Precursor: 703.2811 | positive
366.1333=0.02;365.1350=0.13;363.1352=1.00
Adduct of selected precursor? [2M+Na]+. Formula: C16H24N2O4S. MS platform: Bruker timsTOF Pro 2. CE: 20/40/60 eV combined. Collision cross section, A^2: 257.0.
